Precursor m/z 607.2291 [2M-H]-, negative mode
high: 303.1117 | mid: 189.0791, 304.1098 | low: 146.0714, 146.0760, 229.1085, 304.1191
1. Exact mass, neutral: 304.1172
2. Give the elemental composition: C14H16N4O4
3. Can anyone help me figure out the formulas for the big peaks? 189.0791 C9H9N4O-, 146.0714 C8H8N3-
4. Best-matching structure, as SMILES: Cc1nn(C)c2ncc(C(=O)NC3CCOC3C(=O)O)cc12
5. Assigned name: rac-(2R,3S)-3-{1,3-dimethyl-1H-pyrazolo[3,4-b]pyridine-5-amido}oxolane-2-carboxylic acid
6. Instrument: Bruker timsTOF Pro 2
7. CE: stepped 20/40/60 eV
8. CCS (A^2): 224.6
